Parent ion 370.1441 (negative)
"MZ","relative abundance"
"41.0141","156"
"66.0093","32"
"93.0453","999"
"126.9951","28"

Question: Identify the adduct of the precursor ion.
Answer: [M-H]-
Question: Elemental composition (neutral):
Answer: C19H22ClN5O
Question: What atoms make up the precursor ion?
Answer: C19H21ClN5O-
Question: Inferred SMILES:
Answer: N#CNC(=NCCCCCCOc1ccc(Cl)cc1)Nc1ccncc1
Question: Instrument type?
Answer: Orbitrap ID-X
Question: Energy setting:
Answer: NCE 60
